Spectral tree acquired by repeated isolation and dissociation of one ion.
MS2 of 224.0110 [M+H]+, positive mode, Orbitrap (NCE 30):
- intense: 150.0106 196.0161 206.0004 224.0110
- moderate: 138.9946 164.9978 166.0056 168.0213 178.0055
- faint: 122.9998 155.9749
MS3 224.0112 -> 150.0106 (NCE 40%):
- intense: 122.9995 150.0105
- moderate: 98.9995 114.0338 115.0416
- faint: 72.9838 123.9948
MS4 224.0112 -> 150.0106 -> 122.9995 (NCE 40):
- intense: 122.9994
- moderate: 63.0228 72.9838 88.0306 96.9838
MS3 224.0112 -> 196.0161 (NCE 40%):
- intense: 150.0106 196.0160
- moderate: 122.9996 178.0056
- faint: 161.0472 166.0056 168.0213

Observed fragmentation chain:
C10H7ClNO3+ -(C2H2O3)-> C8H5ClN+ -(CHN)-> C7H4Cl+
C10H7ClNO3+ -(CO)-> C9H7ClNO2+
FORMULA	C10H6ClNO3
SMILES	O=C(O)c1ncoc1-c1ccccc1Cl
